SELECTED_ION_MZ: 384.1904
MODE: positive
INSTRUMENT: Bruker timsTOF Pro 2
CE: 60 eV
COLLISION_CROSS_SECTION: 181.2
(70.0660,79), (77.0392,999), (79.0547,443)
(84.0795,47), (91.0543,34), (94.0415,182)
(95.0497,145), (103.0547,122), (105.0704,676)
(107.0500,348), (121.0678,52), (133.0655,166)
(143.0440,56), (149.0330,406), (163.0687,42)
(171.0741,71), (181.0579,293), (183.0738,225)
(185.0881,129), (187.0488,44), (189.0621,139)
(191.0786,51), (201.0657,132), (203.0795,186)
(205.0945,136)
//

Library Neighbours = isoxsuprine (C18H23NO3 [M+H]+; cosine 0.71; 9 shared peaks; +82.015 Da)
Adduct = [M+H]+
Candidate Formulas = C19H24F3N3O2 (+2.8 ppm), C9H22F5N9O2 (+3.8 ppm), C16H25N5O6 (+6.9 ppm), C19H30ClN3OS (+8.6 ppm), C15H20F3N9 (+9.8 ppm); 68 CHNOPSFCl formulas within 10 ppm
Formula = C19H24F3N3O2
Fragments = 203.0795 C9H10F3N2+; 189.0621 C8H8F3N2+; 149.0330 C5H4F3N2+; 105.0704 C8H9+; 79.0547 C6H7+
Smiles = CN(CC(O)COc1ccccc1)CC1CCc2nc(C(F)(F)F)cn2C1
